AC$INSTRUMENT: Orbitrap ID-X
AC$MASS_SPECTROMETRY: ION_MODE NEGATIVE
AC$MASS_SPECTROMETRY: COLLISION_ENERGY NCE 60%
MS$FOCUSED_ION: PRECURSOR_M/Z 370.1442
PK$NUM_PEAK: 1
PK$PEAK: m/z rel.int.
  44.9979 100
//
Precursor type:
[M+HCOO]-
What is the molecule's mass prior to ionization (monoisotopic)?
325.1460
Formula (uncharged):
C15H23N3O3S
SMILES:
CS(=O)(=O)N1CCC(CNC(=O)NCc2ccccc2)CC1
